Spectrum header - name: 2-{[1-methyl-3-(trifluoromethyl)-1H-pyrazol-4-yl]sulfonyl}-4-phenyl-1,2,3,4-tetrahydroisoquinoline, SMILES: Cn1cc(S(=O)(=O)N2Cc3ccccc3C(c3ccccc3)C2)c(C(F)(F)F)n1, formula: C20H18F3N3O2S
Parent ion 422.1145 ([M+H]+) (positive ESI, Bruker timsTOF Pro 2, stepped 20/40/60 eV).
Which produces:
91.054	15	C7H7+
115.055	54	C9H7+
130.066	9	C9H8N+
165.070	7	C13H9+
178.079	41
180.092	4
191.086	5	C15H11+
192.093	4
193.102	100
212.995	11	C5H4F3N2O2S+
344.068	9	C14H13F3N3O2S+
422.115	17	C20H19F3N3O2S+
